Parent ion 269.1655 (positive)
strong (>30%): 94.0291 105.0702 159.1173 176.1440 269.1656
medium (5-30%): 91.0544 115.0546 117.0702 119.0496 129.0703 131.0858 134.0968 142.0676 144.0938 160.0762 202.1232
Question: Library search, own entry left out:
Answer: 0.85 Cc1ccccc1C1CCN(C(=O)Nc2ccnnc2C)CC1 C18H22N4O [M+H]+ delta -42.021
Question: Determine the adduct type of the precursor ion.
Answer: [M+H]+
Question: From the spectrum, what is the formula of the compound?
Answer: C17H20N2O
Question: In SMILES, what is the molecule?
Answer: Cc1ccccc1C1CC(C)N(C(=O)c2ccc[nH]2)C1
Question: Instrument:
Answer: Bruker timsTOF Pro 2
Question: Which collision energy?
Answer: 20/40/60 eV combined
Question: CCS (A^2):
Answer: 166.9
